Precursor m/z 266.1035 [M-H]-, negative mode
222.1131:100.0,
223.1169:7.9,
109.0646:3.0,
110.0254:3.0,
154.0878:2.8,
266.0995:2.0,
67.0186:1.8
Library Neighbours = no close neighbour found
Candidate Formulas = C9H13F4N5 (+0.3 ppm), C13H17NO5 (+0.4 ppm), C14H21NS2 (-2.9 ppm), C11H14FN5O2 (-8.9 ppm); 14 CHNOPSFCl formulas within 10 ppm
Formula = C13H17NO5
Groups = carboxylic acid, amide, alcohol, furan
Smiles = O=C(O)c1ccc(C(=O)NCC2CCCCC2O)o1
Instrument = Bruker timsTOF Pro 2
Collision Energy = 20 eV
Ccs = 169.6
